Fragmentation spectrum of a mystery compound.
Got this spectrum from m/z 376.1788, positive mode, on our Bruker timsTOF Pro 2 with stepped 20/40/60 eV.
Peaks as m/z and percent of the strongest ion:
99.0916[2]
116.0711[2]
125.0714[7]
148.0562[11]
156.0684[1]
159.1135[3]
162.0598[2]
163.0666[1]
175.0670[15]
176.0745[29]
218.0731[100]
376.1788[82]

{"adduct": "[M+H]+", "neutral_mass": "375.1707", "precursor_ion": "C18H23FN5O3+", "formula": "C18H22FN5O3", "smiles": "COCC(=O)N1CCN(C(=O)NCc2ccc(-n3ccnc3)c(F)c2)CC1"}
